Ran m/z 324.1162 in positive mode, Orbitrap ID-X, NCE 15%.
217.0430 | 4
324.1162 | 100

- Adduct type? [M+H]+
- Formulas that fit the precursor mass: C18H17N3OS (-1.0 ppm), C15H15F2N3O3 (+2.4 ppm), C14H20ClF2NO3 (-3.3 ppm), C9H17F4N3O5 (-4.7 ppm); 25 CHNOPSFCl formulas within 5 ppm
- Elemental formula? C18H17N3OS
- Structure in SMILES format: n1cc(CNC(=O)Nc2cccc(C)c2)cc(-c2ccsc2)c1
